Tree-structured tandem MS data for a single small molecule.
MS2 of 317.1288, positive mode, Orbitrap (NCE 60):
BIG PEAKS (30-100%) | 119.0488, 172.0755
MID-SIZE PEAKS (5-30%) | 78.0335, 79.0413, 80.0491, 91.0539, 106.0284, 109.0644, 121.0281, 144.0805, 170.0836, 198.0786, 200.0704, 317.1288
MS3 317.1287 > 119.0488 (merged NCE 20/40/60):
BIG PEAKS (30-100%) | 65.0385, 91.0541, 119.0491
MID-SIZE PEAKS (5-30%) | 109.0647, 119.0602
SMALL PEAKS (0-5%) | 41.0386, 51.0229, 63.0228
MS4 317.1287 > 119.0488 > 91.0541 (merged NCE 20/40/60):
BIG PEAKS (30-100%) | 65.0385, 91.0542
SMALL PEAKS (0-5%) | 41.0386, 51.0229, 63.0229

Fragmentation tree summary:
C20H17N2O2+ -(C12H10N2O)-> C8H7O+ -(CO)-> C7H7+
Ion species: [M+H]+. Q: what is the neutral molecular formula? C20H16N2O2. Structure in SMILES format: Cc1cccc(C(=O)Nc2ccc(C(=O)c3ccncc3)cc2)c1.
